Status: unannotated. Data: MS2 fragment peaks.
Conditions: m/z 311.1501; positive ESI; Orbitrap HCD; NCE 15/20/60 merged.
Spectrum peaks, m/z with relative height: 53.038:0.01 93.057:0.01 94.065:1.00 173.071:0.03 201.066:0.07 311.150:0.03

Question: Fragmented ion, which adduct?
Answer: [M+H]+
Question: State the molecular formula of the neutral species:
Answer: C17H18N4O2
Question: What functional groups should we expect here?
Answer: amide; benzene ring; pyrimidine
Question: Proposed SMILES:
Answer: Cn1cccc1CNC(=O)CCc1nc(=O)c2ccccc2[nH]1
